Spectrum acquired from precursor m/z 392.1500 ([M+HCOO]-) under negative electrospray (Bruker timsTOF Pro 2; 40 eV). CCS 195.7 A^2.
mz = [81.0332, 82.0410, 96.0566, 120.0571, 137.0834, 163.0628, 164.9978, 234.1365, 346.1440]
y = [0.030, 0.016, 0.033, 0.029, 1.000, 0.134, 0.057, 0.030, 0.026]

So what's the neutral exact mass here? 347.1513
From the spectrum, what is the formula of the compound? C17H22ClN5O
Contained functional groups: urea; benzene ring; aryl chloride
Deduced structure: CC(C)C(NC(=O)NC1CCc2ncnn2C1)c1ccccc1Cl
